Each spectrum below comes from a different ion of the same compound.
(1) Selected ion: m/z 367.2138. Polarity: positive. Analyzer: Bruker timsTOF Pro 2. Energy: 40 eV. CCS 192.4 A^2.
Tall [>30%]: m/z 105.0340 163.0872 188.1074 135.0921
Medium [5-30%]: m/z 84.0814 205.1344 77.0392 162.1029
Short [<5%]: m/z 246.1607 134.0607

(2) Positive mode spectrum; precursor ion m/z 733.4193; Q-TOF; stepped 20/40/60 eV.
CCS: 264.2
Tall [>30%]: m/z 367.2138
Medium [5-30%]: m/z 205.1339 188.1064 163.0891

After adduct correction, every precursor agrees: 366.2065 from 367.2138 as [M+H]+; 366.2060 from 733.4193 as [2M+H]+.
Question: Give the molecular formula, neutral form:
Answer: C21H26N4O2
Question: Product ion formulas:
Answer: from the [M+H]+ precursor, 188.1074 C12H14NO+; 163.0872 C9H11N2O+; 135.0921 C8H11N2+; 105.0340 C7H5O+; 84.0814 C5H10N+
Question: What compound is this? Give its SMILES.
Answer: O=C(Cc1n[nH]c2c1CCCC2)NC1CCCN(C(=O)c2ccccc2)C1
